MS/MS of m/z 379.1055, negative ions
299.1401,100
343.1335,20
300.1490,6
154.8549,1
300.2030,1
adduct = [M+Cl]-
neutral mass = 344.1372
formula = C18H20N2O5
neutral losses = ClH (hydrogen chloride) to 343.1335
rdbe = 10
smiles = CCC(C)(C)NC(=O)c1ccc(NC(=O)c2ccc(C(=O)O)o2)cc1
name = 5-({4-[(2-methylbutan-2-yl)carbamoyl]phenyl}carbamoyl)furan-2-carboxylic acid
instrument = Bruker timsTOF Pro 2
collision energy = 20 eV
ccs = 198.4
